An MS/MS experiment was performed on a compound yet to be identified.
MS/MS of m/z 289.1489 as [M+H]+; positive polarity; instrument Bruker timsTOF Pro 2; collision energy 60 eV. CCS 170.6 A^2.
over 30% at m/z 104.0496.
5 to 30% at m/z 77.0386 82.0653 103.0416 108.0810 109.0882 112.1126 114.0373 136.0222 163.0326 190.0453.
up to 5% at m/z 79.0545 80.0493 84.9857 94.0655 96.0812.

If [M+H]+ is correct, the neutral compound is 289.1489 - 1.0073 = 288.1416 Da.
18 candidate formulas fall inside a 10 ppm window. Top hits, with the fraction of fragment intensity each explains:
C12H21FN4OS -1.3 ppm, 96%
C15H20N4S +2.6 ppm, 97%
C13H22FN2O2P +4.6 ppm, 87%
C12H18F2N4O2 +6.4 ppm, 85%
C17H18F2N2 -7.6 ppm, 84%
Candidate C15H20N4S preferred (+2.6 ppm, RDBE 8); candidates such as C12H21FN4OS achieve the same coverage only with more heteroatom kinds.
So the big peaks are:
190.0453 C9H8N3S+, loss of C6H13N
163.0326 C8H7N2S+, loss of C7H14N2
112.1126 C7H14N+, loss of C8H7N3S
109.0882 C7H11N+, loss of C8H10N3S
108.0810 C7H10N+, loss of C8H11N3S
94.0655 C6H8N+, loss of C9H13N3S
82.0653 C5H8N+, loss of C10H13N3S
80.0493 C5H6N+, loss of C10H15N3S
77.0386 C6H5+, loss of C9H16N4S; phenyl
Substructure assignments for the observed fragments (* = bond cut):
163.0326 *c1nc(-c2ccccc2)ns1
109.0882 *CCC1CCN(*)CC1
108.0810 *CCC1CCN(*)CC1
94.0655 *CC1CCN(*)CC1
So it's NCCC1CCN(c2nc(-c3ccccc3)ns2)CC1, which fits C15H20N4S.
